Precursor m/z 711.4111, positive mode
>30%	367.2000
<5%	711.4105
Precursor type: [2M+Na]+
Monoisotopic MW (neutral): 344.2100
What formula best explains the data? C20H28N2O3
Instrument: Bruker timsTOF Pro 2
CE: 20 eV
Collision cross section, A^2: 290.5
